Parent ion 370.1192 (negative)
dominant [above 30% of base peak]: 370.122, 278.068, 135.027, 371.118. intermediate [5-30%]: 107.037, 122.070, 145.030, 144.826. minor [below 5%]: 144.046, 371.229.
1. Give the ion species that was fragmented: [M-H]-
2. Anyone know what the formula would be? C22H17N3O3
3. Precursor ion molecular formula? C22H16N3O3-
4. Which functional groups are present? amide; benzene ring; pyridine
5. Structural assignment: O=C(Nc1cccc(OCc2ccccn2)c1)c1c[nH]c(=O)c2ccccc12
6. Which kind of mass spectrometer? Bruker timsTOF Pro 2
7. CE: 20/40/60 eV combined
8. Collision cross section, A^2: 201.4
